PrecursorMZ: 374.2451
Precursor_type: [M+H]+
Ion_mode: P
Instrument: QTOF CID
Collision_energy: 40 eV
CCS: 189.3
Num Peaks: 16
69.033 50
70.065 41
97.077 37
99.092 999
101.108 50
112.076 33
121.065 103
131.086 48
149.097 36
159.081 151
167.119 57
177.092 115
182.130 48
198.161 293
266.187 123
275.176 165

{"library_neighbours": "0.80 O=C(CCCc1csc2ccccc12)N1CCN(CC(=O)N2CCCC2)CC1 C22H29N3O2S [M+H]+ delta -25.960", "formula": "C21H31N3O3", "groups": "amide; tertiary amine; benzene ring; piperazine; pyrrolidine", "smiles": "C1CCN(C(=O)CN2CCN(C(=O)CCCOc3ccc(C)cc3)CC2)C1"}
